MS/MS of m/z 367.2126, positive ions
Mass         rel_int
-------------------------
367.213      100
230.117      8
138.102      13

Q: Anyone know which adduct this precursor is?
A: [M+H]+
Q: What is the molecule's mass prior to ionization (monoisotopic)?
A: 366.2056
Q: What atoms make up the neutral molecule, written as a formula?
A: C21H26N4O2
Q: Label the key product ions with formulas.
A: 230.117 C14H16NO2+, 138.102 C7H12N3+
Q: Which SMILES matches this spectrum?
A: Cn1nc2c(c1NC(=O)C1CCCN(C(=O)Cc3ccccc3)C1)CCC2
Q: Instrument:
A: Orbitrap ID-X
Q: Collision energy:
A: 20% (normalized)
